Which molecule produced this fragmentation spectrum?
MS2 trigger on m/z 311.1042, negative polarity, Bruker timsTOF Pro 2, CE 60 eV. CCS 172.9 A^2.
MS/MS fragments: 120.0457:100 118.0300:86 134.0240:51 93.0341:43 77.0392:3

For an [M-H]- ion, the uncharged species has mass 311.1042 + 1.0073 = 312.1115 Da.
Formula: C17H16N2O4, +1.5 ppm, RDBE 11 (one of 52 candidates at 10 ppm).
Which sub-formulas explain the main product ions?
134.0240 C7H4NO2-, loss of C10H11NO2
120.0457 C7H6NO-, loss of C10H9NO3
118.0300 C7H4NO-, loss of C10H11NO3
93.0341 C6H5O-, loss of C11H10N2O3
77.0392 C6H5-, loss of C11H10N2O4
Result: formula C17H16N2O4, SMILES COc1ccccc1CNC(=O)Cn1c(=O)oc2ccccc21
